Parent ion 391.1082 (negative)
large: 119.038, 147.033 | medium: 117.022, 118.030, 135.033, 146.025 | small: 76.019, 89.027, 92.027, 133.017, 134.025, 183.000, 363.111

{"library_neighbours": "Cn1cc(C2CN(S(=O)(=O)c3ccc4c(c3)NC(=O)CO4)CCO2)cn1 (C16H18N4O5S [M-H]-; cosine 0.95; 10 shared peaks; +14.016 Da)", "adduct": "[M-H]-", "formula": "C17H20N4O5S", "smiles": "CCn1cc(C2CN(S(=O)(=O)c3ccc4c(c3)NC(=O)CO4)CCO2)cn1", "instrument": "Bruker timsTOF Pro 2", "collision_energy": "60 eV", "ccs": "190.3"}
